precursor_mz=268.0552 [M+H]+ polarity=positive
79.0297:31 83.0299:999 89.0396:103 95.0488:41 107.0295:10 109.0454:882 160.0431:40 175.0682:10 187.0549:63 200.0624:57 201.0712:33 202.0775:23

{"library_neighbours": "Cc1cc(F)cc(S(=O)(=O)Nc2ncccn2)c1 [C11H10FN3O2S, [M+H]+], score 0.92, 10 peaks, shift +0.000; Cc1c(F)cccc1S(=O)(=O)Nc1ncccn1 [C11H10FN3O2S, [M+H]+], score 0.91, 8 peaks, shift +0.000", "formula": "C11H10FN3O2S", "smiles": "Cc1ccc(S(=O)(=O)Nc2ncccn2)cc1F", "instrument": "Bruker timsTOF Pro 2", "collision_energy": "60 eV", "ccs": "155.7"}
